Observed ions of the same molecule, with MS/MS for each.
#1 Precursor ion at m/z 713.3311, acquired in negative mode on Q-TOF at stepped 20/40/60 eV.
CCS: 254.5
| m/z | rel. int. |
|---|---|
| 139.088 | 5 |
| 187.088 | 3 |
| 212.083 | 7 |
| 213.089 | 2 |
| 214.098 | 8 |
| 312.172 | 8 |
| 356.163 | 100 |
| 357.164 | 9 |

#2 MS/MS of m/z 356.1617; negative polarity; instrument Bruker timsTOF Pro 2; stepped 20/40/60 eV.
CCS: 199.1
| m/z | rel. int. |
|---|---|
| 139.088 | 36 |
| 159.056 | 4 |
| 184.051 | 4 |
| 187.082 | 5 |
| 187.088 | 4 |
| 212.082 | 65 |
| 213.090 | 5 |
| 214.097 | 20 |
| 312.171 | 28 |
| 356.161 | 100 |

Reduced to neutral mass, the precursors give 357.1692 from 713.3311 as [2M-H]-; 357.1690 from 356.1617 as [M-H]-.
- Predicted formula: C19H23N3O4
- Assign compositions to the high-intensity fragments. from the [M-H]- precursor, 312.171 C18H22N3O2-; 214.097 C12H12N3O-; 212.082 C12H10N3O-; 159.056 C9H7N2O-; 139.088 C7H11N2O-
- Any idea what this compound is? (2R)-1-{3-[5-(2,2-dimethylpropyl)-1,2,4-oxadiazol-3-yl]benzoyl}pyrrolidine-2-carboxylic acid
- Top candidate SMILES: c1cc(C(=O)N2CCCC2C(=O)O)cc(-c2noc(CC(C)(C)C)n2)c1
